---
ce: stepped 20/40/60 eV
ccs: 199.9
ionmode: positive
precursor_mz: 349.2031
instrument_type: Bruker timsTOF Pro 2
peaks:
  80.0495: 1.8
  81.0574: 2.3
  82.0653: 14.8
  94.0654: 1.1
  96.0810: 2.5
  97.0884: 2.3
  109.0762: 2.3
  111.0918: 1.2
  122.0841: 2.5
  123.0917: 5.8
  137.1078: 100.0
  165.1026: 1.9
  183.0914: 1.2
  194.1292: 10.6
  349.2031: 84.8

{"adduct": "[M+H]+", "formula": "C21H24N4O", "groups": "amide, nitrile, benzene ring, pyrazole", "smiles": "Cc1nn(C)c(C)c1C(C)C(=O)N1CC=C(c2ccc(C#N)cc2)CC1"}
